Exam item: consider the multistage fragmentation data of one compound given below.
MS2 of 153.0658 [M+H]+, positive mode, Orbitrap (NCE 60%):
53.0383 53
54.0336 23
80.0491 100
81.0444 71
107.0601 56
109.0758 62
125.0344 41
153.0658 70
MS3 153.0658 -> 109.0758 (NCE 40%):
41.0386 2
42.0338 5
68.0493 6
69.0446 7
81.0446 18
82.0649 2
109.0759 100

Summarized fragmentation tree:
C7H9N2O2+ -(CO2)-> C6H9N2+
Q: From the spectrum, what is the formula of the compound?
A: C7H8N2O2
Q: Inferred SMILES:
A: O=C(O)c1cnc2n1CCC2
